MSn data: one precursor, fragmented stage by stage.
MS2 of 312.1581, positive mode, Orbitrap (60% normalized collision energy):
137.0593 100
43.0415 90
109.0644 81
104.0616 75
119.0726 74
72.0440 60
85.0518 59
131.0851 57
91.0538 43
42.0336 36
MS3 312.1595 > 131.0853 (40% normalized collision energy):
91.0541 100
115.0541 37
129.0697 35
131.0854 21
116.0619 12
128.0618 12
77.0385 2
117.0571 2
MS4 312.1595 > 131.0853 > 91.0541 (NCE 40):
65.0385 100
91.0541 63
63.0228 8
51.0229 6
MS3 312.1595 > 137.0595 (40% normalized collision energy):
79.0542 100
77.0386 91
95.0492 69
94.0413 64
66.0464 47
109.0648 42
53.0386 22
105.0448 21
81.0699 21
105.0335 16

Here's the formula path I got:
C19H22NO3+ -(C9H11NO3)-> C10H11+ -(C3H4)-> C7H7+
C19H22NO3+ -(C11H13NO)-> C8H9O2+
ADDUCT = [M+H]+
FORMULA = C19H21NO3
SMILES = COc1ccc(OCC(=O)N2CCC(c3ccccc3)C2)cc1
